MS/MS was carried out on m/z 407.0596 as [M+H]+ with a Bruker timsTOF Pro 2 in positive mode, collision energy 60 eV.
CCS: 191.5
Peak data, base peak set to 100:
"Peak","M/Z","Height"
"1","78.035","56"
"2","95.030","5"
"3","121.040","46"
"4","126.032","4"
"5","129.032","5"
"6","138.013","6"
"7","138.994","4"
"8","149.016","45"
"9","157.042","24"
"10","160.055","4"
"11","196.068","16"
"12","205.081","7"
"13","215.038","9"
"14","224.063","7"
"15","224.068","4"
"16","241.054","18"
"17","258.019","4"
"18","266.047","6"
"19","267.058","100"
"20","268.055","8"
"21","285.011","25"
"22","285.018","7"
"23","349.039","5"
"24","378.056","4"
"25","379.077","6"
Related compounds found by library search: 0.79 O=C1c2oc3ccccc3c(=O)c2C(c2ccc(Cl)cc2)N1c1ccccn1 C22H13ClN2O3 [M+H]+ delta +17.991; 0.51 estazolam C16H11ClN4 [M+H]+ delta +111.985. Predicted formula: C22H12ClFN2O3. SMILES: c1(C2c3c(oc4ccc(F)cc4c3=O)C(=O)N2c2ccccn2)ccc(Cl)cc1.
